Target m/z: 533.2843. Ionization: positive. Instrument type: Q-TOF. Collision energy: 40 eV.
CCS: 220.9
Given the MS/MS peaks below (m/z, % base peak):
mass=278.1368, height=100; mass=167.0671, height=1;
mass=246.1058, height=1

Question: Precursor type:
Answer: [2M+Na]+
Question: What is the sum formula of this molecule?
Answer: C13H21NO4
Question: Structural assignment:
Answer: COC1(CC(=O)N(C)C2CC(C(=O)O)C2)CCC1
Question: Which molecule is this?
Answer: (1s,3s)-3-[2-(1-methoxycyclobutyl)-N-methylacetamido]cyclobutane-1-carboxylic acid
